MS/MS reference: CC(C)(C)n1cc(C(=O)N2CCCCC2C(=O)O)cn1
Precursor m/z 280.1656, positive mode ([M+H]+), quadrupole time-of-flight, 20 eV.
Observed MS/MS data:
mzs = [84.081,95.024,151.087,224.104,234.161,280.166]
intensities = [5,48,100,7,3,6]
label = ["C5H10N+","C4H3N2O+","C8H11N2O+","C10H14N3O3+","C13H20N3O+","C14H22N3O3+"]
